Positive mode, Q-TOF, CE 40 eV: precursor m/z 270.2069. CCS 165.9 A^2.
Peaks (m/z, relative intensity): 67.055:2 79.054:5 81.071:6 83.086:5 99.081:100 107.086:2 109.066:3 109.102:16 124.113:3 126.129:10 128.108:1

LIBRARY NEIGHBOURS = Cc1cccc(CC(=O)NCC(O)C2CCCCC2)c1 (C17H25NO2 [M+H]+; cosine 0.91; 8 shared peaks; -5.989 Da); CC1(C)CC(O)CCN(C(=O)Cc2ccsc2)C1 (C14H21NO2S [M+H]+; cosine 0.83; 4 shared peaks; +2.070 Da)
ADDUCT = [M+H]+
FORMULA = C15H27NO3
FRAGMENTS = 126.129 C8H16N+, 109.102 C8H13+, 99.081 C6H11O+, 83.086 C6H11+, 81.071 C6H9+
SMILES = CC1CC(C)C(C(=O)NCC(O)C2CCCCC2)O1
NAME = N-(2-cyclohexyl-2-hydroxyethyl)-3,5-dimethyloxolane-2-carboxamide
